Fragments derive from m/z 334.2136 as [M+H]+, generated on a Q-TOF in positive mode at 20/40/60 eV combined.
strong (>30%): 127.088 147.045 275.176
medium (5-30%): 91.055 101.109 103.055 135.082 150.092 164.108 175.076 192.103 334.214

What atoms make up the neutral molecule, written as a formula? C18H27N3O3. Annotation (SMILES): CCOc1ccccc1C(CC(=O)N1CCC(CN)C1)NC(C)=O.
